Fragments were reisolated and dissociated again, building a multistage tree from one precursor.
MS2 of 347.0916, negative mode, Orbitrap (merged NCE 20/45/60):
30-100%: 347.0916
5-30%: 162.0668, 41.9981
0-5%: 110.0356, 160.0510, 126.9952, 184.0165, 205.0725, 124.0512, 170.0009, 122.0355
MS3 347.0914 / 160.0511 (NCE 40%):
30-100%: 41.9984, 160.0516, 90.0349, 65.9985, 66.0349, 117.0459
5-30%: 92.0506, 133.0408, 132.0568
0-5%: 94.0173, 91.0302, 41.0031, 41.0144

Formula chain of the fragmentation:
C16H16ClN4O3-, minus C8H10ClNO2 gives C8H6N3O-
{"adduct": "[M-H]-", "formula": "C16H17ClN4O3", "smiles": "COc1cc(C(=O)NC2CCN(c3cc(=O)[nH]cn3)C2)ccc1Cl"}
